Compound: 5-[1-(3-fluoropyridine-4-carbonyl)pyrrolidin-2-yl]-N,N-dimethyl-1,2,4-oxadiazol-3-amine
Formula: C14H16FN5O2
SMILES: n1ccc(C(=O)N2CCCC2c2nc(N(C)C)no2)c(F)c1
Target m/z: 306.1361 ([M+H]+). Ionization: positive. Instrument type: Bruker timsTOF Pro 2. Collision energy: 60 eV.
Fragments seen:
strong (>30%): 96.025 124.020
medium (5-30%): 76.019 69.014 71.061
weak (<5%): 70.066
